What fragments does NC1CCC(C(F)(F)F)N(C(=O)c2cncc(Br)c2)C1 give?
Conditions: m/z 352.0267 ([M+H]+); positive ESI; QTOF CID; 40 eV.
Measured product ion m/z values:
peaks = {150.0530: (56, "C6H7F3N+"), 152.0682: (56, "C6H9F3N+"), 155.9449: (600, "C5H3BrN+"), 157.9608: 66, 165.0637: (105, "C6H8F3N2+"), 167.0788: (28, "C6H10F3N2+"), 183.9399: (1000, "C6H3BrNO+"), 185.9554: (523, "C6H5BrNO+"), 231.0751: (40, "C10H10F3N2O+")}
CCS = 170.8
